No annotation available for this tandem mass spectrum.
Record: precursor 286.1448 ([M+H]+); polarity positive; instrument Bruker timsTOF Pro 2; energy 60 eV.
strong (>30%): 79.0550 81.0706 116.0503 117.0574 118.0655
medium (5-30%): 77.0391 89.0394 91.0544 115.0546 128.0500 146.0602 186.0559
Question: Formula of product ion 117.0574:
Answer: C8H7N+
Question: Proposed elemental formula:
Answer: C17H19NO3
Question: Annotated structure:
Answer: COC(=O)c1ccc2c(c1)CCN2C(=O)C1CC=CCC1
